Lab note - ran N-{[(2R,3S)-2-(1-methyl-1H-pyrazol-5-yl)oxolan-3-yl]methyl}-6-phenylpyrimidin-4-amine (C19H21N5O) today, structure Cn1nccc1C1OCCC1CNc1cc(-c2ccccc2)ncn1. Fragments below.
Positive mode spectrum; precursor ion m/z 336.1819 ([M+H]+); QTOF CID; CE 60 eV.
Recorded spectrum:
184.0873; 100 <C11H10N3+>
157.0760; 16 <C10H9N2+>
140.0498; 12 <C10H6N+>
130.0658; 17 <C9H8N+>
128.0498; 39
104.0498; 20 <C7H6N+>
103.0545; 9
91.0547; 7
CCS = 179.7
